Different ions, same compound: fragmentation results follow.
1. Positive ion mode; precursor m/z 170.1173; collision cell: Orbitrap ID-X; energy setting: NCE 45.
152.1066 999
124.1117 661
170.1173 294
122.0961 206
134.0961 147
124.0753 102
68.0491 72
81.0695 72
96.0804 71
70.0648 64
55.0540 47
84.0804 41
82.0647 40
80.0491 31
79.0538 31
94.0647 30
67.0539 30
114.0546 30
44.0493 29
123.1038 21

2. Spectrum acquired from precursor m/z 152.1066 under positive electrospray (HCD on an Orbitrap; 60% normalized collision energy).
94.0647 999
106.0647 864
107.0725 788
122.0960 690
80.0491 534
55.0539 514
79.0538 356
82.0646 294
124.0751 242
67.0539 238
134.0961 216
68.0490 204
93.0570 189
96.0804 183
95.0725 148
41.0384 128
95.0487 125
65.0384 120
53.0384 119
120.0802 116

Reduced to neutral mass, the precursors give 169.1100 from 170.1173 as [M+H]+, 169.1099 from 152.1066 as [M+H-H2O]+.
Formula	C9H15NO2
Fragments	from the [M+H]+ precursor, 152.1066 C9H14NO+; 134.0961 C9H12N+; 124.1117 C8H14N+; 124.0753 C7H10NO+; 122.0961 C8H12N+
Smiles	O=C(O)C1CC2CCCCN2C1
